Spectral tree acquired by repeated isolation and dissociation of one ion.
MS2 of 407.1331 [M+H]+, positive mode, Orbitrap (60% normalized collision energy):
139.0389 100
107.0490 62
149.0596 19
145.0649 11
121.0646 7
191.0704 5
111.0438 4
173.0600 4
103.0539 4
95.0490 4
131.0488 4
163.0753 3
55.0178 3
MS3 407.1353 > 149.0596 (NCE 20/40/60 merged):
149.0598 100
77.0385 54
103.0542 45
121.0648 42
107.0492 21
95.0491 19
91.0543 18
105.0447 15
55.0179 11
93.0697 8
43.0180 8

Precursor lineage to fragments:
C20H23O9+ -(C11H14O7)-> C9H9O2+
FORMULA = C20H22O9
CLASS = Flavonoid glycosides
SMILES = OCC1OC(Oc2cc(O)c3c(c2)OC(c2ccc(O)cc2)C(O)C3)C(O)C1O
